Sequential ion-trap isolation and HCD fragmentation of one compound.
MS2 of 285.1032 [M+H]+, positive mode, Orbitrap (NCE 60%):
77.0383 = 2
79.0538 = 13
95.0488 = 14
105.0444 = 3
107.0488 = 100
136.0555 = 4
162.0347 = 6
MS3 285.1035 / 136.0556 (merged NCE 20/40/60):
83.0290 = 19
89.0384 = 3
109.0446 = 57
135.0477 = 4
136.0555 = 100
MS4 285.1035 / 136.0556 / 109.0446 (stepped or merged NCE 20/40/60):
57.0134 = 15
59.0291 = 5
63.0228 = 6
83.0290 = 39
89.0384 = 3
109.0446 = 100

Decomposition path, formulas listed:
C16H14FN2O2+, minus C8H7NO2 gives C8H7FN+, minus CHN gives C7H6F+
Question: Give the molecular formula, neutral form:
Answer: C16H13FN2O2
Question: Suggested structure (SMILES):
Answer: O=C(NCc1cccc(O)c1)c1cc2cc(F)ccc2[nH]1
